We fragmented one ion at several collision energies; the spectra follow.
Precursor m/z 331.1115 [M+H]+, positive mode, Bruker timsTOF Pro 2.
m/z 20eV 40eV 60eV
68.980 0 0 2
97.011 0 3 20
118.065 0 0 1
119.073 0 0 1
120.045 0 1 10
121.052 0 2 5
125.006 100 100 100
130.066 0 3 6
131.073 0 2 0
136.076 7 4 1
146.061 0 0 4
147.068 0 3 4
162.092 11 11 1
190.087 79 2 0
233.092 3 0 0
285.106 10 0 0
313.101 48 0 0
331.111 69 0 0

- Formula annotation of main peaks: 313.101 C17H17N2O2S+, 285.106 C16H17N2OS+, 190.087 C11H12NO2+, 162.092 C10H12NO+, 125.006 C6H5OS+, 97.011 C5H5S+
- Identify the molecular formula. C17H18N2O3S
- Structure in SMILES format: COc1ccccc1N1CCC(NC(=O)c2cc(C)cs2)C1=O
